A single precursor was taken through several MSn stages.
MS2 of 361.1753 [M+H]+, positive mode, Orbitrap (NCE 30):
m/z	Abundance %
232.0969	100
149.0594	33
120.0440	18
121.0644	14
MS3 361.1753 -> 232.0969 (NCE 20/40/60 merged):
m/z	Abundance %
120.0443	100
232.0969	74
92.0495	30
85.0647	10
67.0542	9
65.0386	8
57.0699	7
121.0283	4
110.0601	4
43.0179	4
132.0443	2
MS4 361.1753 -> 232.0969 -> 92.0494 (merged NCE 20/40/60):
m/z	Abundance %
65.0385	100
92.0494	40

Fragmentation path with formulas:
C19H25N2O5+ -(C6H11NO2)-> C13H14NO3+ -(C7H8O3)-> C6H6N+
Q: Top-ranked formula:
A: C19H24N2O5
Q: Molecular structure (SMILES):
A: c1cc(NC(=O)C2CCCOC2)ccc1C(=O)N1CCC(C(=O)O)CC1
Q: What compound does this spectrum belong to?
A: 1-[4-(oxane-3-amido)benzoyl]piperidine-4-carboxylic acid
